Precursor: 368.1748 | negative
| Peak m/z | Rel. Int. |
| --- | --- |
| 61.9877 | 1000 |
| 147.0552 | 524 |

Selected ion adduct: [M+Cl]-. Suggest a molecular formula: C18H27N3O3. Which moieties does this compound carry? urea, pyridine, piperidine. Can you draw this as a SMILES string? Cc1cc(OCC2CCCN(C(=O)NC3CCOCC3)C2)ccn1. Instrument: Orbitrap ID-X. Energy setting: NCE 60%.
